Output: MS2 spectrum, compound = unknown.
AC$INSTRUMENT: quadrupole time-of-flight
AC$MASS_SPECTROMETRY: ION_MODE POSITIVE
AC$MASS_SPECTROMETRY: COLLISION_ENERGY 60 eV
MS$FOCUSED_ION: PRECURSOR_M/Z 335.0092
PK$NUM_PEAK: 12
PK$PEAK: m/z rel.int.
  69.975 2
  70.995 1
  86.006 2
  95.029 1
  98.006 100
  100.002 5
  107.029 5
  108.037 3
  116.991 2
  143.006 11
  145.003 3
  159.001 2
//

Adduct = [M+H]+
Formula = C12H12ClFN2O2S2
Smiles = Cc1cc(S(=O)(=O)N(C)Cc2nccs2)c(Cl)cc1F
